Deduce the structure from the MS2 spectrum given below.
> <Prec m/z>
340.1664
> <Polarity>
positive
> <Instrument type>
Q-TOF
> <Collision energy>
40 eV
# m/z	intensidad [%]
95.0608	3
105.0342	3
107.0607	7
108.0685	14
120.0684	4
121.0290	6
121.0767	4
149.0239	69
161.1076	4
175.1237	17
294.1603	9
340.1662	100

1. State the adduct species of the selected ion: [M+H]+
2. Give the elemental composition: C19H21N3O3
3. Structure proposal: O=C(O)c1ccc(C(=O)NCC2CCN(c3ccncc3)CC2)cc1
